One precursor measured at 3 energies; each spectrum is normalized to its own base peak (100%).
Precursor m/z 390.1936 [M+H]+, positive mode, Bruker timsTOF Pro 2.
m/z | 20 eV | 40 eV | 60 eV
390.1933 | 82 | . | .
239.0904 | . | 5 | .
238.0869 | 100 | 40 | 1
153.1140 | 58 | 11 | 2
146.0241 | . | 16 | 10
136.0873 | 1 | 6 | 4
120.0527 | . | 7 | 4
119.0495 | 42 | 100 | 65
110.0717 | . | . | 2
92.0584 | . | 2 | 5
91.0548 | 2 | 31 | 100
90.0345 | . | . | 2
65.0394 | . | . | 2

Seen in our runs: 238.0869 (C15H12NO2+) tops the low-energy scan, 91.0548 (C7H7+) tops the high-energy scan.
For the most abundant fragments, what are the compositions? 238.0869 C15H12NO2+; 153.1140 C7H13N4+; 146.0241 C8H4NO2+; 119.0495 C8H7O+; 91.0548 C7H7+
What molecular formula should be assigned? C22H23N5O2
Write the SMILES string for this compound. Cc1cccc(C(=O)Nc2ccccc2C(=O)NC2CCc3nc(C)nn3C2)c1
